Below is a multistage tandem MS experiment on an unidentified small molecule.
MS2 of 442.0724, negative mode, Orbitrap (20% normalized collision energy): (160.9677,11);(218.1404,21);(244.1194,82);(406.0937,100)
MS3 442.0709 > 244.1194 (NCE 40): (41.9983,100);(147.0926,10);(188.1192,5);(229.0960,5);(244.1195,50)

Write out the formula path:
C17H19Cl3N7O- -(C5H5Cl3N2)-> C12H14N5O-
1. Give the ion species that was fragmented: [M+Cl]-
2. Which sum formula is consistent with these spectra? C17H19Cl2N7O
3. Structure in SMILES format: Cc1nn(C)c2nc(NNC(=O)Nc3cc(Cl)nc(Cl)c3)cc(C(C)C)c12
